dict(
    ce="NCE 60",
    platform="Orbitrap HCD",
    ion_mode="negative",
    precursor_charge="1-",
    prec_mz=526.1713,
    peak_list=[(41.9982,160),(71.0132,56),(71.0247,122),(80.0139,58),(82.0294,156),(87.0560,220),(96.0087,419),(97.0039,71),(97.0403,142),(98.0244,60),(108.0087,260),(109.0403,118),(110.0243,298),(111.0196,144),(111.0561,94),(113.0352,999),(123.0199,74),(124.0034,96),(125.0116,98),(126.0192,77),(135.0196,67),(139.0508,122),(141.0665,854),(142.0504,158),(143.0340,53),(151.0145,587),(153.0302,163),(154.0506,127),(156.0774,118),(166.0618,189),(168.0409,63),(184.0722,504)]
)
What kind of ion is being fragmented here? [M+Cl]-. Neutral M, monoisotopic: 491.2016. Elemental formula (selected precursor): C22H29ClN5O8-. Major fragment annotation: 151.0145 C6H3N2O3-; 141.0665 C6H9N2O2-; 113.0352 C4H5N2O2-. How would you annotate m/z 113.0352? C4H5N2O2-. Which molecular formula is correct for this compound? C22H29N5O8. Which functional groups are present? ester; amide; carbamate; benzene ring. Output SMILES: CCOC(=O)C=CC(=O)N(CC(N)=O)NC(=O)C(C)NC(=O)C(C)NC(=O)OCc1ccccc1.
